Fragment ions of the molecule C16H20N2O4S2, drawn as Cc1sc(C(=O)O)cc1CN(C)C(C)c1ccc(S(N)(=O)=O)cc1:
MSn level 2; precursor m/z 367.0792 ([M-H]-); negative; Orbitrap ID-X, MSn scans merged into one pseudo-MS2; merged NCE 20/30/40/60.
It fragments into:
|| m/z || Relative intensity ||
|| 367.079 || 4.3 ||
|| 323.089 || 100.0 ||
|| 213.070 || 11.9 ||
|| 197.039 || 18.5 ||
|| 183.036 || 60.1 ||
|| 182.028 || 68.2 ||
|| 156.012 || 3.8 ||
|| 133.077 || 15.8 ||
|| 118.066 || 39.2 ||
|| 117.046 || 10.9 ||
|| 79.981 || 3.8 ||
|| 78.973 || 8.1 ||
|| 63.962 || 3.1 ||
|| 61.971 || 3.7 ||
